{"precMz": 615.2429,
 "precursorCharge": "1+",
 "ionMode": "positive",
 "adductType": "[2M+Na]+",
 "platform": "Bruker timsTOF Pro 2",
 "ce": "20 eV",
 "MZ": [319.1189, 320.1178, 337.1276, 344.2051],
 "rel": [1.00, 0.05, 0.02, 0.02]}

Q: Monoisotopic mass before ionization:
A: 296.1273
Q: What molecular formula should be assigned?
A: C16H16N4O2
